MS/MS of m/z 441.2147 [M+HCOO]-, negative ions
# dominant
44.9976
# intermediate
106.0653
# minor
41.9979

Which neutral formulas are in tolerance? C22H28N4O3 (+0.9 ppm), C20H33N2O4P (-3.3 ppm), C16H29N8O2P (+3.5 ppm), C12H29FN10O2S (-3.7 ppm); 33 CHNOPSFCl formulas within 5 ppm
What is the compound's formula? C22H28N4O3
Fragment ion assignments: 44.9976 CHO2-
What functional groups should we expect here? tertiary amine; urea; benzene ring; piperazine
Can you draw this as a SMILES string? Cc1ccc(NC(=O)NCC(c2ccc3c(c2)OCO3)N2CCN(C)CC2)cc1
Which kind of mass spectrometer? Orbitrap ID-X
Collision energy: NCE 60%
